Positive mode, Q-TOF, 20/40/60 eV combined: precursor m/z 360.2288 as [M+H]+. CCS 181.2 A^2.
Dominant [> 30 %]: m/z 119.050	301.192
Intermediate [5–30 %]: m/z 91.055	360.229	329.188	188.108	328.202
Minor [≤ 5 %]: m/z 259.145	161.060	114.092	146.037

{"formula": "C20H29N3O3", "smiles": "CNC(=O)C1(COC)CCCN1C(=O)c1cccc(CN2CCCC2)c1"}
